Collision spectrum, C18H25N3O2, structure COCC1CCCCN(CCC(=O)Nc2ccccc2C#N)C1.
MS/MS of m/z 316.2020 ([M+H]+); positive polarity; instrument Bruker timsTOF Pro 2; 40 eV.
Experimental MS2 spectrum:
Mass	Height	label
109.0403	1.00
111.0913	0.10	C6H11N2+
91.0553	0.07	C7H7+
82.0648	0.05	C5H8N+
117.0667	0.04
115.0559	0.04
160.0498	0.04
137.0720	0.04	C7H9N2O+
